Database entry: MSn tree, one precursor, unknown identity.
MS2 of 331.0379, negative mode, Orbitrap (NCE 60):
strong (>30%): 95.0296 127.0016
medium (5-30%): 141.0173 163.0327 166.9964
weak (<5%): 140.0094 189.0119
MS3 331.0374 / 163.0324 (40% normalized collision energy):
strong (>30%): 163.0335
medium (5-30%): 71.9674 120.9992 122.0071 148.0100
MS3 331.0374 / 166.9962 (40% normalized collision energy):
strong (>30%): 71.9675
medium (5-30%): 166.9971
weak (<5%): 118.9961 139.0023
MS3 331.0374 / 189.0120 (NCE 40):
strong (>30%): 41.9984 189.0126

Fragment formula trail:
C16H12FN2OS2-, minus C7H7FS gives C9H5N2OS-
Ion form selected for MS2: [M-H]-
Formula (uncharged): C16H13FN2OS2
Assigned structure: Cc1nc2cc(NC(=O)CSc3ccc(F)cc3)ccc2s1
